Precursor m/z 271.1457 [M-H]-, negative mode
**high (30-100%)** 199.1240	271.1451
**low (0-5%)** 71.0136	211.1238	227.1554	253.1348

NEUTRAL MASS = 272.1525
CANDIDATE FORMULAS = C9H20N8S (-0.7 ppm), C16H20N2O2 (+1.8 ppm), C15H25ClO2 (-4.9 ppm), C11H21ClN6 (+5.0 ppm), C11H20F4N2O (+6.6 ppm); 13 CHNOPSFCl formulas within 10 ppm
FORMULA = C16H20N2O2
PRECURSOR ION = C16H19N2O2-
FRAGMENTS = 227.1554 C15H19N2-, 199.1240 C13H15N2-
NEUTRAL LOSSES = CO2 (carbon dioxide) to 227.1554
RDBE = 8
SMILES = O=C(O)CCN1CCCCC1c1cc2ccccc2[nH]1
INSTRUMENT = Bruker timsTOF Pro 2
COLLISION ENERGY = 20 eV
CCS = 168.4
